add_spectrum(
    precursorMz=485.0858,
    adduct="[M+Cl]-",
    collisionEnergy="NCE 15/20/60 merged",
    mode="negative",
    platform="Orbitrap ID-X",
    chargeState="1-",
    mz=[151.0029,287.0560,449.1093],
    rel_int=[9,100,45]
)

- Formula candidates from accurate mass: C21H22O11 (+0.4 ppm), C17H20FN8O2PS (+2.8 ppm), C18H14N10O5 (+3.4 ppm), C11H24Cl2N8O7 (+4.2 ppm); 162 CHNOPSFCl formulas within 5 ppm
- Formula: C21H22O11
- Determine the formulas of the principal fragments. 449.1093 C21H21O11-; 287.0560 C15H11O6-
- Annotated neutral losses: ClH (hydrogen chloride) to 449.1093
- IHD? 11
- What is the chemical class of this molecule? Phenylpropanoids and polyketides > Flavonoids > Flavonoid glycosides
- NPClassifier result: Shikimates and Phenylpropanoids; Flavonoids
- Elucidated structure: O=C1CC(c2ccc(O)c(O)c2)Oc2cc(OC3OC(CO)C(O)C(O)C3O)cc(O)c21
- State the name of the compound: Eriodictyol-7-O-glucoside
- Literature-reported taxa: Viscum coloratum, Viscum articulatum, Mentha x piperita, Coleogyne ramosissima and others
